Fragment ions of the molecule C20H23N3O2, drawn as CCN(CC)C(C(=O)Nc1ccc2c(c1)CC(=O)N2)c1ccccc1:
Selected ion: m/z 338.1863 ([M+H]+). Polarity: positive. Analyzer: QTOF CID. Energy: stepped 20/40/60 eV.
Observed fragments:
strong (>30%): 162.1285 [C11H16N+] 187.0511 [C10H7N2O2+] 237.1031 [C15H13N2O+] 265.0980 [C16H13N2O2+] 338.1867 [C20H24N3O2+]
medium (5-30%): 132.0456 [C8H6NO+] 147.0560 [C8H7N2O+] 159.0559 [C9H7N2O+]
Ion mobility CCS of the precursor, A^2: 188.5
